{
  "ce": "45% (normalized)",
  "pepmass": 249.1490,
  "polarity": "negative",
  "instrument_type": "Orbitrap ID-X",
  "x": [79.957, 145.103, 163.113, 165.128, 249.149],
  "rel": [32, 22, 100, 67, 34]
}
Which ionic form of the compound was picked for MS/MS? [M-H]-
Neutral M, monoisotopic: 250.1569
Which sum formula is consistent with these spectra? C15H22O3
From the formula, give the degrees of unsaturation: 5
Ontology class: Sesquiterpenoids
Putative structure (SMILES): CC(=CC1CCC(C)C2C1=C(C)CC2O)C(=O)O
Which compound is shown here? Hydroxyvalerenic Acid
Organism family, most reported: Caprifoliaceae
